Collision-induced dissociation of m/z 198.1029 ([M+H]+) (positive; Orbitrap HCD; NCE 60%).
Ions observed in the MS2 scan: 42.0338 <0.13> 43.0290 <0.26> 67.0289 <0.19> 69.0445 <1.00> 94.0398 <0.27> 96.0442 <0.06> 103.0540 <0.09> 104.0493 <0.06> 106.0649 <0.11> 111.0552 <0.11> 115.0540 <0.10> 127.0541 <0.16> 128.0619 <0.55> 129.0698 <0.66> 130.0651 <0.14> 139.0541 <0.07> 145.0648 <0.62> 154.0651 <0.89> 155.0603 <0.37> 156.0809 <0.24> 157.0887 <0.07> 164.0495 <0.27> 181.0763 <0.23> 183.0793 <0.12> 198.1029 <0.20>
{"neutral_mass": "197.0953", "neutral_losses": "H3N (ammonia) to 181.0763", "formula": "C12H11N3", "groups": "aniline nitrogen; benzene ring; pyrimidine", "smiles": "Nc1nccc(C=Cc2ccccc2)n1"}
